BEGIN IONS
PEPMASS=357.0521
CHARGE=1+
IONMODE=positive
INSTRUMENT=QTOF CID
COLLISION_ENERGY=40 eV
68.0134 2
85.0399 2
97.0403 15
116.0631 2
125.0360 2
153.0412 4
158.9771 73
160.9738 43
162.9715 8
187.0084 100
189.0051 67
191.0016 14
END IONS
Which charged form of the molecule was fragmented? [M+H]+. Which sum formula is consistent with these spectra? C14H14Cl2N4O3. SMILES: C(C(=O)NC(C)(C)c1ccc(Cl)c(Cl)c1)n1cc(C(=O)O)nn1.
